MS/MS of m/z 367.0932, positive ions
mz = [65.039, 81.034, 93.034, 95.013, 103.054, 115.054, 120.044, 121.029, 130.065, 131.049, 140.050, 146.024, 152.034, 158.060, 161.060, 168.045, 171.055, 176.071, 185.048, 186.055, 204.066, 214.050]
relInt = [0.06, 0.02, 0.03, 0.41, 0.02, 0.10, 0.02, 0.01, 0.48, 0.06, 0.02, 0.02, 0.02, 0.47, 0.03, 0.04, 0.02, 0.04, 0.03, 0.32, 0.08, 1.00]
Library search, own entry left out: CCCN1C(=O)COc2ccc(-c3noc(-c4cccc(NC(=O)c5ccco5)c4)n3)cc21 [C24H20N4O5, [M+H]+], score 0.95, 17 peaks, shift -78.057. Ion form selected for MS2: [M+H]+. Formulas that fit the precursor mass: C12H20ClFN6S2 (-1.1 ppm), C19H14N2O6 (+2.0 ppm), C22H13F3O2 (-2.3 ppm), C14H16Cl2N8 (-4.3 ppm); 77 CHNOPSFCl formulas within 5 ppm. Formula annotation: C19H14N2O6. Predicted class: Anilides. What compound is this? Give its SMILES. C(=O)(O)c1cc(NC(=O)c2cccc(NC(=O)c3ccco3)c2)ccc1O. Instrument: Orbitrap ID-X. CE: NCE 60%.
